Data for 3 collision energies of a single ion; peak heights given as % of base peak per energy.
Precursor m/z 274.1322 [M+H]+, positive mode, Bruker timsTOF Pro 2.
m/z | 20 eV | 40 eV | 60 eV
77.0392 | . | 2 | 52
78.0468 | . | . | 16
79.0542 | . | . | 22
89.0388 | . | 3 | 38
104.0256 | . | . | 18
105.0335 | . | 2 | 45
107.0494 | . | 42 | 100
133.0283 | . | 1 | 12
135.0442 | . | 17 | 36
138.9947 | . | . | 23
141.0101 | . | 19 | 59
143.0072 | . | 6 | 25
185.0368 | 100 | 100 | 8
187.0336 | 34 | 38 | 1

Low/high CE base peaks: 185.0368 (C9H10ClO2+) / 107.0494 (C7H7O+).
formula	C12H20ClN3O2
smiles	COc1ccc(CNC(CN)CN)c(Cl)c1OC
name	[(2-chloro-3,4-dimethoxyphenyl)methyl](1,3-diaminopropan-2-yl)amine
